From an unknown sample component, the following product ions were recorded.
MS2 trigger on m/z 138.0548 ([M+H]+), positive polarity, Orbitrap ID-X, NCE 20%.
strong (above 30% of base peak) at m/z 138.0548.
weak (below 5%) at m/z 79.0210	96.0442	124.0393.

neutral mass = 137.0477
precursor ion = C7H8NO2+
formula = C7H7NO2
rdbe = 5
class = Pyridinecarboxylic acids and derivatives
np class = Alkaloids; Nicotinic acid alkaloids; Pyridine alkaloids
groups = ester, methoxy, pyridine
smiles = COC(=O)c1cccnc1
name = Methyl nicotinate
